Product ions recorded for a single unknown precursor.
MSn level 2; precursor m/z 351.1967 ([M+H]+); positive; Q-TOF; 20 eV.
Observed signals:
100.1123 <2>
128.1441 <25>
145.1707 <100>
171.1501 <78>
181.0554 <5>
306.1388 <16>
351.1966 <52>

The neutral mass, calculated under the [M+H]+ assumption, is 351.1967 - 1.0073 = 350.1894 Da.
Of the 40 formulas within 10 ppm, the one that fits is C16H26N6OS (+1.6 ppm, RDBE 7).
How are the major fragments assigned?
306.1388 C14H20N5OS+, loss of dimethylamine or ethylamine (C2H7N)
181.0554 C7H9N4S+, loss of C9H18N2O
171.1501 C9H19N2O+, loss of C7H8N4S
145.1707 C8H21N2+, loss of C8H6N4OS
128.1441 C8H18N+, loss of C8H9N5OS
Substructure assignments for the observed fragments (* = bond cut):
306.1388 *CC(CC(C)C)NC(=O)NCc1nc(-c2cccs2)n[nH]1
181.0554 *NCc1nc(-c2cccs2)n[nH]1
171.1501 *C(=O)NC(CC(C)C)CN(C)C
145.1707 *NC(CC(C)C)CN(C)C
Conclusion: 3-[1-(dimethylamino)-4-methylpentan-2-yl]-1-{[3-(thiophen-2-yl)-1H-1,2,4-triazol-5-yl]methyl}urea, C16H26N6OS, CC(C)CC(CN(C)C)NC(=O)NCc1nc(-c2cccs2)n[nH]1.
